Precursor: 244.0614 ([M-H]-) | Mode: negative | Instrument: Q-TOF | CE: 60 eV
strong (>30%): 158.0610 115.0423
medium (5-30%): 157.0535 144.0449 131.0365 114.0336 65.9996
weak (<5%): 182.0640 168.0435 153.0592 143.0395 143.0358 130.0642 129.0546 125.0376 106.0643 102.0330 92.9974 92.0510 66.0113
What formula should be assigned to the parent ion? C13H10NO4-
Formula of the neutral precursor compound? C13H11NO4
Equivalents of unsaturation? 9
Substructures: carboxylic acid; amide; benzene ring; furan
Best-matching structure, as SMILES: CN(C(=O)c1ccco1)c1ccccc1C(=O)O
